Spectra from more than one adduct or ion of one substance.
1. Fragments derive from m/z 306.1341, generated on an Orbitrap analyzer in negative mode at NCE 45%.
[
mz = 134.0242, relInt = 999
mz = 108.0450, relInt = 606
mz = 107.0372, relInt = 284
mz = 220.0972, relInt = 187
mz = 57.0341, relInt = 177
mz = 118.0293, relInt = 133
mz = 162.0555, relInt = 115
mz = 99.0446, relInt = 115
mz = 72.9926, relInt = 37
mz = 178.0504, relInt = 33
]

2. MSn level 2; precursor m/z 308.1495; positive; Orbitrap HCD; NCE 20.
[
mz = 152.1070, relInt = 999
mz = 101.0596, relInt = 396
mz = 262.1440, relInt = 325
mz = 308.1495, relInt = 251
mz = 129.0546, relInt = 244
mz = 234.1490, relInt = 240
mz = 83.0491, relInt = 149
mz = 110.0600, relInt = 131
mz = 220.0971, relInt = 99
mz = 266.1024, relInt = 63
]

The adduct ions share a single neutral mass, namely 307.1414 from 306.1341 as [M-H]-; 307.1422 from 308.1495 as [M+H]+.
1. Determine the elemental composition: C16H21NO5
2. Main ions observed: from the [M-H]- precursor, 220.0972 C12H14NO3-, 134.0242 C7H4NO2-, 108.0450 C6H6NO-, 107.0372 C6H5NO-, 57.0341 C3H5O-
3. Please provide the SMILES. CCCOc1ccccc1NC(=O)C1CC(C)C(C(=O)O)O1
4. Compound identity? rac-(2R,3R,5R)-3-methyl-5-[(2-propoxyphenyl)carbamoyl]oxolane-2-carboxylic acid
